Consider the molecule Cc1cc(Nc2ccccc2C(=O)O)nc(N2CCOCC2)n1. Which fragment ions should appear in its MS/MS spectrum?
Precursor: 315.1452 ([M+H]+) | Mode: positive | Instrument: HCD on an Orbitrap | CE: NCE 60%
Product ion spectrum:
144.0445 100
185.0711 53
162.0551 39
212.0820 39
116.0496 28
253.1083 27
89.0386 19
256.1081 18
297.1349 16
82.0287 6
210.0665 6
186.0665 6
70.0651 6
113.0710 5
211.0869 4
69.0447 4
